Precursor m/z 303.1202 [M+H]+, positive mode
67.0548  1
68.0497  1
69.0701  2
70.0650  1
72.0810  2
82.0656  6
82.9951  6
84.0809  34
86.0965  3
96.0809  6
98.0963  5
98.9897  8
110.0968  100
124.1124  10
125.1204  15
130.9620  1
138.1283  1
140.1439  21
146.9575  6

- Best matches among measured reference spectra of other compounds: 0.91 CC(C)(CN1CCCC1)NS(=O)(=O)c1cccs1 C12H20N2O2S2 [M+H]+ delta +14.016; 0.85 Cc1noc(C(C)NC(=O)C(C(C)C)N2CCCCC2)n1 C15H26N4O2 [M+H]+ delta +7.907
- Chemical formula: C13H22N2O2S2
- Write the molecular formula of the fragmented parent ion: C13H23N2O2S2+
- Major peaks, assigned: 140.1439 C9H18N+; 125.1204 C8H15N+; 124.1124 C8H14N+; 110.0968 C7H12N+; 84.0809 C5H10N+
- Which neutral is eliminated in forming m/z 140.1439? C4H5NO2S2
- Please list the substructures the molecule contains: tertiary amine, sulfonamide, piperidine, thiophene
- SMILES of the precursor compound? CC(C)(CN1CCCCC1)NS(=O)(=O)c1cccs1
- Proper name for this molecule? N-[2-methyl-1-(piperidin-1-yl)propan-2-yl]thiophene-2-sulfonamide
- Instrument: Bruker timsTOF Pro 2
- Energy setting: 60 eV
- Collision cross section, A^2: 162.4
